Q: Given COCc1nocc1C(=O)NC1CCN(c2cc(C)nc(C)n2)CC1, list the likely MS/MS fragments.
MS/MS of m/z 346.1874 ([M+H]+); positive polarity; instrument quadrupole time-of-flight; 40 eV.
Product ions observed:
dominant (30-100%):
136.0877 [C7H10N3+] / 190.1347 [C11H16N3+] / 207.1613 [C11H19N4+] / 233.1402 [C12H17N4O+] / 286.1667 [C15H20N5O+]
intermediate (5-30%):
124.0879 [C6H10N3+] / 149.0948 / 150.1034 [C8H12N3+] / 162.1033 [C9H12N3+] / 205.1450 [C11H17N4+] / 302.1616 [C15H20N5O2+]
minor (0-5%):
107.0614 [C6H7N2+] / 108.0682 [C6H8N2+] / 109.0765 [C6H9N2+] / 148.0871 [C8H10N3+] / 176.1195 [C10H14N3+] / 188.1187 [C11H14N3+] / 251.1865 / 300.1457 [C15H18N5O2+] / 346.1867 [C17H24N5O3+]
Collision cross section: 190.4
